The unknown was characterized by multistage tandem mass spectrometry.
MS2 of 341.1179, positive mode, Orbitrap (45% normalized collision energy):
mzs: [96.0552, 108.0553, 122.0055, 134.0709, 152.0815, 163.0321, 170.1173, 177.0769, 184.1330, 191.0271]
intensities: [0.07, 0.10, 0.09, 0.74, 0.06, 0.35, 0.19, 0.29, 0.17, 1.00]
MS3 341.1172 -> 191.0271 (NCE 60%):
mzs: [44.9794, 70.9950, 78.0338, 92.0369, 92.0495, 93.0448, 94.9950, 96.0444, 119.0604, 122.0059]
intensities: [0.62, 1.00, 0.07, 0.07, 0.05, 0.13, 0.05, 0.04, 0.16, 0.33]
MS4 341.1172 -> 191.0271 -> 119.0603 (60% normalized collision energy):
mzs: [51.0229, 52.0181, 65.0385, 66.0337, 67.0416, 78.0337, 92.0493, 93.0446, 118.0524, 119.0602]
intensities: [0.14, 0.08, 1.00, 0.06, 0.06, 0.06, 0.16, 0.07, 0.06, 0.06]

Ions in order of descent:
C16H17N6OS+ -(C7H10N4)-> C9H7N2OS+ -(C2OS)-> C7H7N2+
- Ion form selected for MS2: [M+H]+
- Composition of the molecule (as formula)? C16H16N6OS
- In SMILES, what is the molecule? Cc1nc(-n2cccc2)sc1C(=O)N1CC(Nc2ncccn2)C1
